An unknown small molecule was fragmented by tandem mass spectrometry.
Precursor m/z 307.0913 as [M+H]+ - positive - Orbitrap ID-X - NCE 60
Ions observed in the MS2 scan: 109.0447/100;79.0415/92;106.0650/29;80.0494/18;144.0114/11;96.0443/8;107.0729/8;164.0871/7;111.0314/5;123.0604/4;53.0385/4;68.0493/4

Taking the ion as [M+H]+, the neutral mass is 307.0913 - 1.0073 = 306.0840 Da.
formula_candidates=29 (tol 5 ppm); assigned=C15H15FN2O2S; error=+0.6 ppm; rdbe=9
Fragment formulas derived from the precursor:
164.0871 C10H11FN+, loss of C5H5NO2S
144.0114 C5H6NO2S+, loss of C10H10FN
109.0447 C7H6F+, loss of C8H10N2O2S; fluorobenzyl
106.0650 C7H8N+, loss of C8H8FNO2S
80.0494 C5H6N+, loss of C10H10FNO2S
79.0415 C5H5N+, loss of C10H11FNO2S
68.0493 C4H6N+, loss of C11H10FNO2S
53.0385 C4H5+, loss of C11H11FN2O2S
With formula C15H15FN2O2S, the structure that explains the spectrum is O=S(=O)(c1cccnc1)N(Cc1ccc(F)cc1)C1CC1.
